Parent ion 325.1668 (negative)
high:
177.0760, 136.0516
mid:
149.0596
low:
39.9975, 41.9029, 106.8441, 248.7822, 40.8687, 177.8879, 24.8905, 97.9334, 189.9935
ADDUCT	[M-H]-
FORMULA	C18H22N4O2
FRAGMENTS	136.0516 C6H6N3O-
SMILES	CC(C)(C(=O)N1CCN(C(=O)c2cn[nH]c2)CC1)c1ccccc1
INSTRUMENT	Bruker timsTOF Pro 2
COLLISION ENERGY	60 eV
CCS	191.0
